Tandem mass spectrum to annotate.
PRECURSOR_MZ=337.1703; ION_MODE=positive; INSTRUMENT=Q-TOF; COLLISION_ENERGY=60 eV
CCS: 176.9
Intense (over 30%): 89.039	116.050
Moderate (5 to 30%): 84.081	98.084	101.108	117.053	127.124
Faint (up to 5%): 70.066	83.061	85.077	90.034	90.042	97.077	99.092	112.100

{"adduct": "[M+H]+", "neutral_mass": "336.1620", "precursor_ion": "C16H25N4O2S+", "fragments": "127.124 C7H15N2+, 116.050 C8H6N+, 112.100 C6H12N2+, 101.108 C5H13N2+, 98.084 C5H10N2+, 89.039 C7H5+, 84.081 C5H10N+, 70.066 C4H8N+", "formula": "C16H24N4O2S", "rdbe": "7", "groups": "tertiary amine; nitrile; sulfonamide; benzene ring; piperazine", "smiles": "CN1CCN(C(C)CNS(=O)(=O)Cc2cccc(C#N)c2)CC1", "name": "1-(3-cyanophenyl)-N-[2-(4-methylpiperazin-1-yl)propyl]methanesulfonamide"}
